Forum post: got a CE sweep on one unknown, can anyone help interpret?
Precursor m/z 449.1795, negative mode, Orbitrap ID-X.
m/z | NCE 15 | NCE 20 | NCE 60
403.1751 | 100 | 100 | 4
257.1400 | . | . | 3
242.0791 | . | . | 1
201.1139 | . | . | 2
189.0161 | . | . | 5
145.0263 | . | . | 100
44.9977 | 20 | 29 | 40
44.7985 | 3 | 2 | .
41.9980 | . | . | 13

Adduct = [M+HCOO]-
Fragments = 403.1751 C21H22F3N4O-; 41.9980 CNO-
Formula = C21H23F3N4O
Smiles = O=C(NC1CCN(c2cc3c(nn2)CCCC3)CC1)c1cccc(C(F)(F)F)c1
